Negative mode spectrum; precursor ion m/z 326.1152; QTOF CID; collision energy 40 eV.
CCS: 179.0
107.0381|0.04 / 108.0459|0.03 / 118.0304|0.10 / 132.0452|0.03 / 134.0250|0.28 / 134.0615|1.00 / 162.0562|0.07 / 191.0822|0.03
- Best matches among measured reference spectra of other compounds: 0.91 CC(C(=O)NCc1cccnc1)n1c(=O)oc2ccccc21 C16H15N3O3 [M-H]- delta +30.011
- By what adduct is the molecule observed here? [M-H]-
- Which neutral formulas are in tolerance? C17H17N3O4 (+1.7 ppm), C14H21ClF3NO2 (+3.6 ppm), C10H14FN9O3 (+6.5 ppm), C7H18ClF4N7O (+8.3 ppm); 49 CHNOPSFCl formulas within 10 ppm
- what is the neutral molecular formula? C17H17N3O4
- Write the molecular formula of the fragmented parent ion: C17H16N3O4-
- Proposed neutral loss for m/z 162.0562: C8H8N2O2
- Which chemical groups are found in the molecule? amide, methoxy, benzene ring, pyridine
- What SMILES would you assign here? COc1ccc(CNC(=O)C(C)n2c(=O)oc3ccccc32)cn1
- Compound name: N-[(6-methoxypyridin-3-yl)methyl]-2-(2-oxo-2,3-dihydro-1,3-benzoxazol-3-yl)propanamide
